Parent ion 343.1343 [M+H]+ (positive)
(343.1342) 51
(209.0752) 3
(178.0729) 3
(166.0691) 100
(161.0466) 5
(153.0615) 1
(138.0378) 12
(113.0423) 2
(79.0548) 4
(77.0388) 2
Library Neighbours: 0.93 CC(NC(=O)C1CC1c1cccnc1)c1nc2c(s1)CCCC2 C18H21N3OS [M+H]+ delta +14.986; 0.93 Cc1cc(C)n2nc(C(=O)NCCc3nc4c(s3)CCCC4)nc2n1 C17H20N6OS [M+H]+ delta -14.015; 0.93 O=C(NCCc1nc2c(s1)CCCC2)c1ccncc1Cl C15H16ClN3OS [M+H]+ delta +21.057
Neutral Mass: 342.1263
Candidate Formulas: C13H19FN6O2S (-1.2 ppm), C16H18N6OS (+2.2 ppm), C14H21F3O6 (-5.8 ppm), C13H14N10O2 (-9.0 ppm), C12H20F2N2O7 (+9.3 ppm); 72 CHNOPSFCl formulas within 10 ppm
Formula: C16H18N6OS
Fragments: 166.0691 C9H12NS+, 161.0466 C7H5N4O+, 138.0378 C7H8NS+
Smiles: Cc1ccnc2nc(C(=O)NCCc3nc4c(s3)CCCC4)nn12
Instrument: Bruker timsTOF Pro 2
Collision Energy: 20/40/60 eV combined
Ccs: 185.2
